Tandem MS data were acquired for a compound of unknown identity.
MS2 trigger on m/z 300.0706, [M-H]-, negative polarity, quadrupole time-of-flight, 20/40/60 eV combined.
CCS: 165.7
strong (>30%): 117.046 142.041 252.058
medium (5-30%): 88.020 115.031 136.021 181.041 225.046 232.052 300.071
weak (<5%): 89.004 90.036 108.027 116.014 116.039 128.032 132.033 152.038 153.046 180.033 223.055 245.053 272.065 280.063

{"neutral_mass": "301.0775", "precursor_ion": "C14H8F2N5O-", "fragments": "136.021 C7H3FNO-; 128.032 C6H4F2N-", "formula": "C14H9F2N5O", "groups": "amide, benzene ring, aryl fluoride", "smiles": "O=C(Nc1ccc(F)cc1F)c1ccc(-n2cnnn2)cc1", "name": "N-(2,4-difluorophenyl)-4-(1H-1,2,3,4-tetrazol-1-yl)benzamide"}
